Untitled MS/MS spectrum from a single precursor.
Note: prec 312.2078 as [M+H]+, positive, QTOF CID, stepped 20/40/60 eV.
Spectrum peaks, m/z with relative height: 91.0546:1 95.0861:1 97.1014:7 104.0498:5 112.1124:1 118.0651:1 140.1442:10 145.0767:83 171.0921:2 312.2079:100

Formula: C19H25N3O
Smiles: CC1CCCC(NC(=O)C(C)n2ccnc2-c2ccccc2)C1
